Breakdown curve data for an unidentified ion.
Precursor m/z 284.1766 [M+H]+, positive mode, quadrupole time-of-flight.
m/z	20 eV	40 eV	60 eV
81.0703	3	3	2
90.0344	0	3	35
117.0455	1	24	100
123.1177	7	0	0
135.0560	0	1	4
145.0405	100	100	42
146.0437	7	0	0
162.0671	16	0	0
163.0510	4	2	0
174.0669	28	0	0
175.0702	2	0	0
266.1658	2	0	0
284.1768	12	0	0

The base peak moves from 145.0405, C8H5N2O+, at the lowest energy to 117.0455, C7H5N2+, at the highest.
Question: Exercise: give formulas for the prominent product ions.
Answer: 174.0669 C9H8N3O+; 162.0671 C8H8N3O+; 145.0405 C8H5N2O+; 117.0455 C7H5N2+; 90.0344 C6H4N+
Question: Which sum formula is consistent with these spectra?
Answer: C17H21N3O
Question: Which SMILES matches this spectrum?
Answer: c1(C(=O)N2CC3(CCC3)C2C(C)C)cccc2[nH]cnc12
Question: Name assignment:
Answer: 4-[1-(propan-2-yl)-2-azaspiro[3.3]heptane-2-carbonyl]-1H-1,3-benzodiazole
